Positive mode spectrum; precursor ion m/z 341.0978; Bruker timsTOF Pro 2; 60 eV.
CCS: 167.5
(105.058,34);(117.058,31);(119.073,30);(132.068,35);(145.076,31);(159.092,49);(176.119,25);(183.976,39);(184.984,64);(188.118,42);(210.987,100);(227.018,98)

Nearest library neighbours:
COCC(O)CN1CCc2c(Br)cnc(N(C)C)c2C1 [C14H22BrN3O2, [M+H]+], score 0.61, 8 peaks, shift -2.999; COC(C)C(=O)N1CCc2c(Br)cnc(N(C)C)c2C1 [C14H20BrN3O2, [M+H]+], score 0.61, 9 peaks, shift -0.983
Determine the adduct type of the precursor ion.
[M+H]+
Write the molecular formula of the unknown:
C14H21BrN4O
Peak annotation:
227.018 C9H12BrN2+, 210.987 C8H8BrN2+, 188.118 C11H14N3+, 184.984 C7H8BrN+, 159.092 C10H11N2+
Substructure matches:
amide, tertiary amine, pyridine, aryl bromide
Putative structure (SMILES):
C1CN(C(CC)C(N)=O)Cc2c(N(C)C)ncc(Br)c21
Library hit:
2-[5-bromo-8-(dimethylamino)-1,2,3,4-tetrahydro-2,7-naphthyridin-2-yl]butanamide
